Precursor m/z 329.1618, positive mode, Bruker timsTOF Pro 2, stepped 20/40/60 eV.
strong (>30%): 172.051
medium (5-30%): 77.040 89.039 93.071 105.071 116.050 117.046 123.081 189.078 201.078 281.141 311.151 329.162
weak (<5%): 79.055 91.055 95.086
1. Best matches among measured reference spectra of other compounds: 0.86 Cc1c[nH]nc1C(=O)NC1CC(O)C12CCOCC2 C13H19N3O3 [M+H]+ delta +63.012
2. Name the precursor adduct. [M+H]+
3. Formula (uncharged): C17H20N4O3
4. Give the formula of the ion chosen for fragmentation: C17H21N4O3+
5. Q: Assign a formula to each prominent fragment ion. 311.151 C17H19N4O2+; 189.078 C9H9N4O+; 172.051 C9H6N3O+; 123.081 C8H11O+; 105.071 C8H9+
6. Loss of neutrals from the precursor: H2O (water) to 311.151
7. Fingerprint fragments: 77.040 = phenyl
8. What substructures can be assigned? amide, alcohol, benzene ring
9. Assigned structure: O=C(NC1CC(O)C12CCOCC2)c1cnn(-c2ccccc2)n1
